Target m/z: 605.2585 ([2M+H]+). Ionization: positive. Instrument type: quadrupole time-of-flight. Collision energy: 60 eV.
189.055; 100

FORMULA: C16H18N2O4
PRECURSOR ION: C32H37N4O8+
FRAGMENTS: 189.055 C11H9O3+
RDBE: 9
SMILES: COc1ccc2oc(C)c(C(=O)N3CCNC(=O)CC3)c2c1
